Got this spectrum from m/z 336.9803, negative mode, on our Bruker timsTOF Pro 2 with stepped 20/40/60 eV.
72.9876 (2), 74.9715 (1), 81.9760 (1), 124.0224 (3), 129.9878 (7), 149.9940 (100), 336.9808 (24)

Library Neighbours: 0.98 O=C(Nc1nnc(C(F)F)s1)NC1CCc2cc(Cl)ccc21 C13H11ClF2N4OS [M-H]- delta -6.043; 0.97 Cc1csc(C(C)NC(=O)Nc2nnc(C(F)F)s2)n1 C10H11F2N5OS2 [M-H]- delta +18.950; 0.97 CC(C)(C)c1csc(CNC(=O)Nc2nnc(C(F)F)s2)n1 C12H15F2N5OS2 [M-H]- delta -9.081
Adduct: [M-H]-
Neutral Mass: 337.9874
Formula: C10H9ClF2N4OS2
Smiles: CC(NC(=O)Nc1nnc(C(F)F)s1)c1ccc(Cl)s1
